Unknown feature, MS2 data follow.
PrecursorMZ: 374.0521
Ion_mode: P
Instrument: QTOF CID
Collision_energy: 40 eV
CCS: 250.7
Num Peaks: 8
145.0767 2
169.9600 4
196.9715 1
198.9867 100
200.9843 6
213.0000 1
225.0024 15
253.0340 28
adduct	[M+H]+
neutral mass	373.0460
formula	C14H20BrN3O2S
rdbe	6
name	2-[1-(5-bromo-6-methylpyridin-2-yl)piperidin-4-yl]-1lambda6,2-thiazolidine-1,1-dione
smiles	Cc1nc(N2CCC(N3CCCS3(=O)=O)CC2)ccc1Br
